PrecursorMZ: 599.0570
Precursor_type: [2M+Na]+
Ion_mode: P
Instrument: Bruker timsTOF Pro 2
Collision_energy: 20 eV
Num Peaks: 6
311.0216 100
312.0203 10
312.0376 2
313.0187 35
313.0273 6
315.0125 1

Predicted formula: C11H13ClN2O3S.
